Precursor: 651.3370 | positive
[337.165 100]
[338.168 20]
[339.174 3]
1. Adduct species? [2M+Na]+
2. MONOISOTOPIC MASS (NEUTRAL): 314.1743
3. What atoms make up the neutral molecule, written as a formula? C17H22N4O2
4. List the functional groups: amide; pyrrolidine
5. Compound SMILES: CC(CC(=O)N1CCCC1c1noc(C2CC2)n1)n1cccc1
6. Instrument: Bruker timsTOF Pro 2
7. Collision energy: 40 eV
8. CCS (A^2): 248.5
